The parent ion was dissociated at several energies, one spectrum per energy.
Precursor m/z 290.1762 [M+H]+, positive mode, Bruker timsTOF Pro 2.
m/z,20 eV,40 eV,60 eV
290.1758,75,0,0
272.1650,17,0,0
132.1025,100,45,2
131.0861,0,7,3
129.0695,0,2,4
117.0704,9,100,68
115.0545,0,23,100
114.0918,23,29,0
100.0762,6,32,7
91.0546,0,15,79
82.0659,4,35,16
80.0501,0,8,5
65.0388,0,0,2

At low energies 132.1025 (C6H14NO2+) dominates the spectrum; 115.0545 (C9H7+) does so at high energies.
Exercise: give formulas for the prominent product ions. 272.1650 C17H22NO2+; 132.1025 C6H14NO2+; 117.0704 C9H9+; 115.0545 C9H7+; 114.0918 C6H12NO+; 100.0762 C5H10NO+; 91.0546 C7H7+; 82.0659 C5H8N+. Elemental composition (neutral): C17H23NO3. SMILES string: COC1CC(CO)N(C(=O)CCC=Cc2ccccc2)C1.
